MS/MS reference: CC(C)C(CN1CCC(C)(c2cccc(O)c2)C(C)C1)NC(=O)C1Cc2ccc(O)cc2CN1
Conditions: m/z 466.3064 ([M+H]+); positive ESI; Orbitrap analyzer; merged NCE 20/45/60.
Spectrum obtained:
69.0699 / 7.2 = C5H9+ | 114.0915 / 41.8 = C6H12NO+ | 120.0810 / 3.0 = C8H10N+ | 146.0604 / 9.3 = C9H8NO+ | 148.0759 / 100.0 = C9H10NO+ | 206.1545 / 5.0 = C13H20NO+ | 218.1548 / 9.9 = C14H20NO+ | 274.2177 / 2.3 = C18H28NO+ | 291.2442 / 2.6 = C18H31N2O+ | 466.3071 / 21.2 = C28H40N3O3+
